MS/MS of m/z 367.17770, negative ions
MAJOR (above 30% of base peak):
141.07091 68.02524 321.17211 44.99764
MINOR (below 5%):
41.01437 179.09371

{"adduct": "[M+HCOO]-", "candidate_formulas": "C19H22N4O (+0.4 ppm), C16H31FOS2 (-1.7 ppm), C18H26O5 (+4.6 ppm), C17H27N2O2P (-4.7 ppm); 12 CHNOPSFCl formulas within 5 ppm", "formula": "C19H22N4O", "fragments": "321.17211 C19H21N4O-, 141.07091 C11H9-, 68.02524 C2H2N3-", "smiles": "CC(C)C(Cn1ccnn1)NC(=O)Cc1cccc2ccccc12", "instrument": "Orbitrap ID-X, MSn scans merged into one pseudo-MS2", "collision_energy": "merged NCE 15/20/40/60"}
